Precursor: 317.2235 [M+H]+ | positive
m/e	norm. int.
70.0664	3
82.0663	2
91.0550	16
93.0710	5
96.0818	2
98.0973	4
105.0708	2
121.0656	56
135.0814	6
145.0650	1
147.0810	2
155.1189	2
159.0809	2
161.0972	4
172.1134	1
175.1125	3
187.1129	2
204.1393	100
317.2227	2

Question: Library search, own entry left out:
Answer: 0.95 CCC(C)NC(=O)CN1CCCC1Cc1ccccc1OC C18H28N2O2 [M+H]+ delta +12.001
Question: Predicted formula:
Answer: C19H28N2O2
Question: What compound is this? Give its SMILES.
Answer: COc1ccccc1CC1CCCN1CC(=O)NC1CCCC1
Question: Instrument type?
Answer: Bruker timsTOF Pro 2
Question: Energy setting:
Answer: 40 eV
